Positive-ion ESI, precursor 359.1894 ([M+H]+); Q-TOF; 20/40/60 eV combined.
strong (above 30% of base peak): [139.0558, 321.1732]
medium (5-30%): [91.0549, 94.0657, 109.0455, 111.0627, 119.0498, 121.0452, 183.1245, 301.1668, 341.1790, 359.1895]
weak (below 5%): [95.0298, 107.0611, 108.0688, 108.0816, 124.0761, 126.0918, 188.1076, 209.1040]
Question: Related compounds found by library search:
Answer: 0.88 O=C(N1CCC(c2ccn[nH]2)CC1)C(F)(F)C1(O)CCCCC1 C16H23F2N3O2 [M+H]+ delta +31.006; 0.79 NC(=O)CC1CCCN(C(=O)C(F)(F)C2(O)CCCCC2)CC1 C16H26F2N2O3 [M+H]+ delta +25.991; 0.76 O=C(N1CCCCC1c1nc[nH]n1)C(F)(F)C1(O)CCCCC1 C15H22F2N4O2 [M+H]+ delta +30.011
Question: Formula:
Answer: C16H24F2N4O3
Question: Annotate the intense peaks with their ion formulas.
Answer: 341.1790 C16H23F2N4O2+; 188.1076 C9H15FNO2+; 183.1245 C8H15N4O+; 139.0558 C8H8FO+; 109.0455 C4H7F2O+; 95.0298 C3H5F2O+
Question: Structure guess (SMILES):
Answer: n1nn(C)cc1C1CN(C(=O)C(F)(F)C2(O)CCCCC2)CC1OC
